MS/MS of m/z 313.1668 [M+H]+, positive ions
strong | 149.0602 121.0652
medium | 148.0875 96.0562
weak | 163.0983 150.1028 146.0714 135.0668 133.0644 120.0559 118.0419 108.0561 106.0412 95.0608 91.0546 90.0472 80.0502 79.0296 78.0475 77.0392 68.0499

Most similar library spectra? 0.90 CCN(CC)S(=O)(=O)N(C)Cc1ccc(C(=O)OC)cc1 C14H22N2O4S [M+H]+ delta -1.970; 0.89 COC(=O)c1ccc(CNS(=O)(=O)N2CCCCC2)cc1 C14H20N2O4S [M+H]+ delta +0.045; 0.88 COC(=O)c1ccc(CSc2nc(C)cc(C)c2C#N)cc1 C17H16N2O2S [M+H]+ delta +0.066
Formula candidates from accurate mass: C8H22FN8O2P (+2.5 ppm), C17H20N4O2 (+2.9 ppm), C17H28OS2 (+4.4 ppm); 31 CHNOPSFCl formulas within 10 ppm
What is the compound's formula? C17H20N4O2
Identify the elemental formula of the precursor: C17H21N4O2+
Main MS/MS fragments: 163.0983 C8H11N4+; 149.0602 C9H9O2+; 148.0875 C8H10N3+; 121.0652 C8H9O+; 96.0562 C4H6N3+
Which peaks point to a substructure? 91.0546 = benzyl/tropylium; 77.0392 = phenyl
Unsaturation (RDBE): 10
Proper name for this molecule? methyl 4-{[4-(pyrimidin-2-yl)piperazin-1-yl]methyl}benzoate
Deduced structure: COC(=O)c1ccc(CN2CCN(c3ncccn3)CC2)cc1
Which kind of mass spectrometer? Bruker timsTOF Pro 2
Collision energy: 40 eV
CCS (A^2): 181.5
